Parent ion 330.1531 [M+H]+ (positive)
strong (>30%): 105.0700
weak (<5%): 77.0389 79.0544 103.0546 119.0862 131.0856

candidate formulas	C10H25FN5O2PS (+2.3 ppm), C19H23NO2S (+2.7 ppm), C9H24FN7OS2 (-2.9 ppm), C12H20FN7OS (+7.3 ppm), C16H25Cl2N3 (+9.9 ppm); 44 CHNOPSFCl formulas within 10 ppm
formula	C19H23NO2S
fragments	105.0700 C8H9+; 103.0546 C8H7+; 79.0544 C6H7+
smiles	c1ccc(C)cc1CS(=O)CC(=O)NCCc1ccccc1C
instrument	Bruker timsTOF Pro 2
collision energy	40 eV
ccs	175.3
